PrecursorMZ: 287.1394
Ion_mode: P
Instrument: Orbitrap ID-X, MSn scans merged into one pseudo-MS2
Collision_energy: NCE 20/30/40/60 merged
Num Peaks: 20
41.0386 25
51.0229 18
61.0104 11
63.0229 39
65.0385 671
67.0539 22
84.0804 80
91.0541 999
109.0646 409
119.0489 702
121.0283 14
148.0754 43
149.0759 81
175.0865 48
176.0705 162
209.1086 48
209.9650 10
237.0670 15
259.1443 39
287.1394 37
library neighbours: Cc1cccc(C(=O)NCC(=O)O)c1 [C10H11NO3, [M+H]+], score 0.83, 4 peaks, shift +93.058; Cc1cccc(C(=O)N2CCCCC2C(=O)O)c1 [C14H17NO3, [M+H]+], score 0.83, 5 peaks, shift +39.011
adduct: [M+H-H2O]+
formula: C16H20N2O4
smiles: C1CCC1(CNC(=O)CNC(=O)c1cccc(C)c1)C(=O)O
